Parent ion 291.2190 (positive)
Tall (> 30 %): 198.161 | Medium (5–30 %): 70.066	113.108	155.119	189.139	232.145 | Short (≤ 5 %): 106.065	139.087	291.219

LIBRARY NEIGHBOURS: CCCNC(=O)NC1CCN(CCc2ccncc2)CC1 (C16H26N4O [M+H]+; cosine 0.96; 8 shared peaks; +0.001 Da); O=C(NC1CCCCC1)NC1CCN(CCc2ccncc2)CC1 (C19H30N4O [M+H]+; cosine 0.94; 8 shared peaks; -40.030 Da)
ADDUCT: [M+H]+
CANDIDATE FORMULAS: C14H31N2O2P (-2.0 ppm), C16H26N4O (+3.7 ppm), C16H34S2 (+5.3 ppm), C13H30N4OS (-8.0 ppm), C9H23FN10 (+9.0 ppm); 8 CHNOPSFCl formulas within 10 ppm
FORMULA: C16H26N4O
PRECURSOR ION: C16H27N4O+
GROUPS: tertiary amine, urea, pyridine, piperidine
SMILES: CC(C)NC(=O)NC1CCN(CCc2ccncc2)CC1
INSTRUMENT: Bruker timsTOF Pro 2
COLLISION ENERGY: stepped 20/40/60 eV
CCS: 169.3
